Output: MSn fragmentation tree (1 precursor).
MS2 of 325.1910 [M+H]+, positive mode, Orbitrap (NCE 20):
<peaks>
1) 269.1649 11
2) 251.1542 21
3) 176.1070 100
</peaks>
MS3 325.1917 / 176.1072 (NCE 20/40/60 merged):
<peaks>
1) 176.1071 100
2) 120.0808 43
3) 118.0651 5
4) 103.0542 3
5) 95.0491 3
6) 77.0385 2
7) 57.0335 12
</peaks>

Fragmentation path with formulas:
C20H25N2O2+, minus C9H11NO gives C11H14NO+
Question: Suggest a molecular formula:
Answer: C20H24N2O2
Question: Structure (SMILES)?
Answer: CCC(=O)N(CCN(C(=O)CC)c1ccccc1)c1ccccc1
